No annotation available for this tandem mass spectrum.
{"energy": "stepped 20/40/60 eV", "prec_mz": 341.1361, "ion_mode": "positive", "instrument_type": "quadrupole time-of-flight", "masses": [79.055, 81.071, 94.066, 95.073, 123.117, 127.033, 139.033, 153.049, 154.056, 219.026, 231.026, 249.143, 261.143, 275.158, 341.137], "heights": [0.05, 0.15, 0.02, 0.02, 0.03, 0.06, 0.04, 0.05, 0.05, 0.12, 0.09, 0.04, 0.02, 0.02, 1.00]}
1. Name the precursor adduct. [M+H]+
2. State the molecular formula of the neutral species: C16H24N2O2S2
3. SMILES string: O=S1(=O)CCC(c2csc(NCC3CCC4(CC3)CC4)n2)C1
